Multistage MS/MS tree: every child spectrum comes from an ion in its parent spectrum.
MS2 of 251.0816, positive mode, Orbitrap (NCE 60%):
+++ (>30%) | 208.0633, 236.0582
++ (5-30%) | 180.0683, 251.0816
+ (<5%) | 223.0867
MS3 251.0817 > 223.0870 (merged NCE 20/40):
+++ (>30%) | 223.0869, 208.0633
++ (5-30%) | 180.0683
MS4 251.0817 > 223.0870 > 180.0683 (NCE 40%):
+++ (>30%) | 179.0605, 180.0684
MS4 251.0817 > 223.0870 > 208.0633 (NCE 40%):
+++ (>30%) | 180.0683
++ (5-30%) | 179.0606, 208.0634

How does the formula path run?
C15H11N2O2+ -(CO)-> C14H11N2O+ -(C2H3O)-> C12H8N2+
C15H11N2O2+ -(CO)-> C14H11N2O+ -(CH3)-> C13H8N2O+
What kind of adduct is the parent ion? [M+H]+
What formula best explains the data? C15H10N2O2
Class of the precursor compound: Alkaloids and derivatives / Indolonaphthyridine alkaloids
Assigned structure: COc1ccc2c3ccnc4ccc(=O)n(c2c1)c43
Identify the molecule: 9-Methoxycanthin-6-one
